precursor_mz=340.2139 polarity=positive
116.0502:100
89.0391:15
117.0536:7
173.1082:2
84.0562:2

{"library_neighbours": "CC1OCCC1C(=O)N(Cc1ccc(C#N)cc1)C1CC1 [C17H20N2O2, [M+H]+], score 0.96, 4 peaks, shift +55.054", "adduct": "[M+H]+", "formula": "C19H25N5O", "fragments": "116.0502 C8H6N+; 89.0391 C7H5+", "groups": "amide; tertiary amine; nitrile; benzene ring; pyrazole", "smiles": "CCC(C)n1nccc1NC(=O)C(C)N(C)Cc1ccc(C#N)cc1", "instrument": "Bruker timsTOF Pro 2", "collision_energy": "60 eV", "ccs": "189.2"}
